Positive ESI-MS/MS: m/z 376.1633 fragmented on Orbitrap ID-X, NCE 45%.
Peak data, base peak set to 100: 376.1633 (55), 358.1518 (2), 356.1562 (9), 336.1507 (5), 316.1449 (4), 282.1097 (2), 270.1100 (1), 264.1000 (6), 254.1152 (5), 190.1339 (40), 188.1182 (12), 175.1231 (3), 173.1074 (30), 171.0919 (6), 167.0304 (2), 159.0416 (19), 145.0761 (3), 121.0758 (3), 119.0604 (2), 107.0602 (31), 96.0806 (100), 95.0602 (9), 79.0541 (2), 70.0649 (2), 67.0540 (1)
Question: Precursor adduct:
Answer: [M+H]+
Question: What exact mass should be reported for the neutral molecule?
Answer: 375.1558
Question: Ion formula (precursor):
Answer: C20H21F3N3O+
Question: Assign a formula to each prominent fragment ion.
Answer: 190.1339 C11H16N3+, 107.0602 C6H7N2+, 96.0806 C6H10N+
Question: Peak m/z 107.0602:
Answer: C6H7N2+
Question: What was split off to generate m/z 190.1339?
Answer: C9H5F3O
Question: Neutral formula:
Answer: C20H20F3N3O
Question: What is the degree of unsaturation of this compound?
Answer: 11
Question: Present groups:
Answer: amide; benzene ring; pyridine; pyrrolidine; trifluoromethyl
Question: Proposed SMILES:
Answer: O=C(Cc1cccc(C(F)(F)F)c1)N1CCC2CN(c3ccccn3)CC21
